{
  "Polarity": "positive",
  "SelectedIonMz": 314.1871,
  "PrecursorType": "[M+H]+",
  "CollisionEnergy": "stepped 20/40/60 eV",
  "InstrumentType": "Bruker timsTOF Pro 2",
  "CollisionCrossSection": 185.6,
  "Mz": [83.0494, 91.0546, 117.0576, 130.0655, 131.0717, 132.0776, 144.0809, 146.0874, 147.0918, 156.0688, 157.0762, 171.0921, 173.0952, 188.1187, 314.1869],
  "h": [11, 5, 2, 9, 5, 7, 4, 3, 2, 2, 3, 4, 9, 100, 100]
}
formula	C18H23N3O2
groups	amide; benzene ring; pyrazole
smiles	Cc1ccccc1-c1cc(NC(=O)CC2CCOCC2)n(C)n1
